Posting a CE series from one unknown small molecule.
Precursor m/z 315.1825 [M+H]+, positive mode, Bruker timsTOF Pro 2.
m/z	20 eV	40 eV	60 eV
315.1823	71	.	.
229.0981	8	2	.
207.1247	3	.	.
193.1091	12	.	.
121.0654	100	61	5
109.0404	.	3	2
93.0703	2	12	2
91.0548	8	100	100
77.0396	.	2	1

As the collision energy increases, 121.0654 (C8H9O+) gives way to 91.0548 (C7H7+) as the dominant ion.
fragments: 193.1091 C9H13N4O+, 121.0654 C8H9O+, 93.0703 C7H9+, 91.0548 C7H7+
formula: C17H22N4O2
smiles: COc1ccccc1CN1CCN(C(=O)c2cc(C)n[nH]2)CC1
